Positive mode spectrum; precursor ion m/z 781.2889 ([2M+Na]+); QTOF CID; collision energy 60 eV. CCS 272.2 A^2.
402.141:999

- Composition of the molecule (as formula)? C22H19F2N3O
- Which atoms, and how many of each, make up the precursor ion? C44H38F4N6NaO2+
- Hydrogen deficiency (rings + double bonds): 14
